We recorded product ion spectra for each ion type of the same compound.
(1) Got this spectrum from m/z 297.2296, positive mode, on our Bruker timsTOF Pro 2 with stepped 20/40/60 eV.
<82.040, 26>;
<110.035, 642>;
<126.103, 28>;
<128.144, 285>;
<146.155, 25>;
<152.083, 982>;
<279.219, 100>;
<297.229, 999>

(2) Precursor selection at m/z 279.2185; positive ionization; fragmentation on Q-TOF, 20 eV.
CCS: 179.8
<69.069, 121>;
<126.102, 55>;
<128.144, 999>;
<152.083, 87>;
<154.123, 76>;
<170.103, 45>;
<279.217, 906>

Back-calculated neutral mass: 296.2223 from 297.2296 as [M+H]+; 296.2218 from 279.2185 as [M+H-H2O]+.
Formula: C15H28N4O2
Major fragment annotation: from the [M+H-H2O]+ precursor, 154.123 C9H16NO+; 152.083 C7H10N3O+; 128.144 C8H18N+; 126.102 C6H12N3+; 69.069 C5H9+
What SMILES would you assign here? CCCn1cc(NC(=O)NCC(C)(O)CCC(C)C)cn1
